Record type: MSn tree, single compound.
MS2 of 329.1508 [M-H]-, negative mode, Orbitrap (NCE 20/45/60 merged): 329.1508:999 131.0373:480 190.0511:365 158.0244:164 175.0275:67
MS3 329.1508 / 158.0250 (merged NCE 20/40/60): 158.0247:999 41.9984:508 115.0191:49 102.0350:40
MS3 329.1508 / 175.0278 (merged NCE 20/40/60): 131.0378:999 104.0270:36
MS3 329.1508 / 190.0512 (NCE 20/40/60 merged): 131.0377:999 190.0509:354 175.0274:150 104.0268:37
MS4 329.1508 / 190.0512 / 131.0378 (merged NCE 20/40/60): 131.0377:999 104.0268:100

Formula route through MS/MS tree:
C18H21N2O4-, minus C9H17NO2 gives C9H4NO2-
C18H21N2O4-, minus C9H16NO gives C9H5NO3-
C18H21N2O4-, minus C8H13NO gives C10H8NO3-, minus C2H3O2 gives C8H5NO-
Q: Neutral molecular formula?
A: C18H22N2O4
Q: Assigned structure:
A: O=C(OC)c1cc2cc(NC(=O)CCC3CCNCC3)ccc2o1
Q: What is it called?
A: methyl 5-[3-(piperidin-4-yl)propanamido]-1-benzofuran-2-carboxylate
